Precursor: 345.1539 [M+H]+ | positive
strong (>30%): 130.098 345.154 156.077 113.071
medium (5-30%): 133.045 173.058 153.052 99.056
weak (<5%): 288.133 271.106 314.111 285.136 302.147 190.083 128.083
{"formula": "C15H19F3N4O2", "fragments": "156.077 C6H10N3O2+; 130.098 C5H12N3O+; 113.071 C5H9N2O+", "smiles": "CNC(=O)NC1CN(C(=O)NCCc2ccc(C(F)(F)F)cc2)C1", "instrument": "Bruker timsTOF Pro 2", "collision_energy": "stepped 20/40/60 eV", "ccs": "170.0"}
